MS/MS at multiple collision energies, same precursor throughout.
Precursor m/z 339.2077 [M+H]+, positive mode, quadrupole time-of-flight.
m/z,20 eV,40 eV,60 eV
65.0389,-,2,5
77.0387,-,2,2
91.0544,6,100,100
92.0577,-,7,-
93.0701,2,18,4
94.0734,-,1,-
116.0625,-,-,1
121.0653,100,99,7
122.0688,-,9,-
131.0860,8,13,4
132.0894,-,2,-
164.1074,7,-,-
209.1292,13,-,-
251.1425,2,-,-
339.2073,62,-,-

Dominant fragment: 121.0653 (C8H9O+) at low energy, 91.0544 (C7H7+) at high energy.
Q: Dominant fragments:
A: 209.1292 C11H17N2O2+; 131.0860 C10H11+; 121.0653 C8H9O+; 93.0701 C7H9+; 91.0544 C7H7+
Q: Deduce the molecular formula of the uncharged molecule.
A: C21H26N2O2
Q: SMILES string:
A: COc1ccccc1CN(C)CC(=O)NC1CCCc2ccccc21
